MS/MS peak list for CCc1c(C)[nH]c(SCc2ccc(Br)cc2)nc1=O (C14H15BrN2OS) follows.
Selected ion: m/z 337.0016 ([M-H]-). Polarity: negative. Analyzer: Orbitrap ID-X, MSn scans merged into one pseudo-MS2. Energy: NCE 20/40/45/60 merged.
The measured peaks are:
57.975	100
337.001	96
137.072	68
78.919	66
122.049	49
167.028	37
303.013	19
168.036	12
41.998	11
224.095	6
121.041	5
273.974	5
209.072	3
304.021	3
193.961	2
